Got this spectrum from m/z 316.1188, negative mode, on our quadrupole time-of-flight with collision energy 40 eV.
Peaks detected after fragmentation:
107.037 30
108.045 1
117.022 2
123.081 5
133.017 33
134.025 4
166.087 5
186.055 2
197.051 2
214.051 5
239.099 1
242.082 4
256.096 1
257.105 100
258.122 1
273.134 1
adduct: [M-H]-
precursor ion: C17H18NO5-
fragments: 257.105 C15H15NO3-; 133.017 C7H3NO2-; 123.081 C8H11O-
formula: C17H19NO5
rdbe: 9
groups: carboxylic acid; amide; methoxy; benzene ring; furan
smiles: COc1cc(C(=O)O)ccc1NC(=O)c1cc(C(C)C)oc1C
